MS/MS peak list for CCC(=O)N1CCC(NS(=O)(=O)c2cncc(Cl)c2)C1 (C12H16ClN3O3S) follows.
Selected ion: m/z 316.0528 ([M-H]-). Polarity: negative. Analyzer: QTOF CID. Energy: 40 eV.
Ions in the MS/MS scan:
316.053 42 C12H15ClN3O3S-
260.027 39 C9H11ClN3O2S-
231.000 17 C8H8ClN2O2S-
224.060 14
205.065 8 C7H13N2O3S-
196.065 35
190.969 100 C5H4ClN2O2S-
175.958 59 C5H3ClNO2S-
168.033 31
158.955 9 C5H2ClNOS-
141.103 22 C7H13N2O-
139.087 35 C7H11N2O-
127.991 17
127.006 66
111.996 49 C5H3ClN-
86.061 16 C4H8NO-
CCS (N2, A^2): 171.8
